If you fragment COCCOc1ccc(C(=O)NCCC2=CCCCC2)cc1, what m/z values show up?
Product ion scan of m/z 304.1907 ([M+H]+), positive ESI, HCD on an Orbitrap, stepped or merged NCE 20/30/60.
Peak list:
No.	Product m/z	INTENSITY	annotation
1	179.070	100	C10H11O3+
2	121.028	55	C7H5O2+
3	59.049	25	C3H7O+
4	304.191	22	C18H26NO3+
5	67.054	15	C5H7+
6	196.097	8	C10H14NO3+
7	109.101	4	C8H13+
